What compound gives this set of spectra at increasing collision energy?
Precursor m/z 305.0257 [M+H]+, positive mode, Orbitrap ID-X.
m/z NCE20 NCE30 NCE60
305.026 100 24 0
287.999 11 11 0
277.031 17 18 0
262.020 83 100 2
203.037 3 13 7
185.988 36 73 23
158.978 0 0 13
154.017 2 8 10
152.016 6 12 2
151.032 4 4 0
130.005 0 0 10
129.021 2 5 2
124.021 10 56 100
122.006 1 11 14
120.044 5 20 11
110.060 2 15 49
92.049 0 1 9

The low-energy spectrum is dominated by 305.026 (C13H10ClN4OS+), the high-energy spectrum by 124.021 (C6H6NS+).
fragments: 287.999 C13H7ClN3OS+; 277.031 C12H10ClN4S+; 185.988 C6H5ClN3S+; 124.021 C6H6NS+; 122.006 C6H4NS+
formula: C13H9ClN4OS
smiles: O=c1nc(SCc2ccccn2)nc2ccc(Cl)cn12
